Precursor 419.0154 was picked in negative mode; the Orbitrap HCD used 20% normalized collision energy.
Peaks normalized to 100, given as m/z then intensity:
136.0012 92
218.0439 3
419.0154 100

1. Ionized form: [M-H]-
2. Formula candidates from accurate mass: C16H12F4N2O3S2 (+0.3 ppm), C15H13N6O3PS2 (-0.3 ppm), C13H13FN4O7S2 (+4.1 ppm), C13H17Cl2F6O2P (-4.9 ppm); 167 CHNOPSFCl formulas within 5 ppm
3. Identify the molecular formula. C16H12F4N2O3S2
4. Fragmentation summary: 136.0012 C4HF3NO-
5. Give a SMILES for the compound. Cc1cc(F)ccc1NS(=O)(=O)c1cc(-c2cc(C(F)(F)F)on2)sc1C
6. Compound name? N-(4-fluoro-2-methylphenyl)-2-methyl-5-[5-(trifluoromethyl)-1,2-oxazol-3-yl]thiophene-3-sulfonamide
